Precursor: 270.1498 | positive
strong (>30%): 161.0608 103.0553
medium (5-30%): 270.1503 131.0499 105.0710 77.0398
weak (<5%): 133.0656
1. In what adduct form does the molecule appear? [M+H-NH3]+
2. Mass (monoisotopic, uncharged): 286.1681
3. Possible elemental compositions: C9H24ClFN6O (+2.3 ppm), C17H22N2O2 (+3.3 ppm), C11H24F2N2O4 (-4.7 ppm), C12H23ClN6 (+6.3 ppm), C14H26N2O2S (-8.5 ppm); 17 CHNOPSFCl formulas within 10 ppm
4. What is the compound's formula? C17H22N2O2
5. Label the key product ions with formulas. 161.0608 C10H9O2+; 131.0499 C9H7O+; 105.0710 C8H9+; 103.0553 C8H7+; 77.0398 C6H5+
6. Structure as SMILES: NC1CC(NC(=O)c2cccc3c2CCOC3)C12CCC2
7. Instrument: Bruker timsTOF Pro 2
8. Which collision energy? stepped 20/40/60 eV
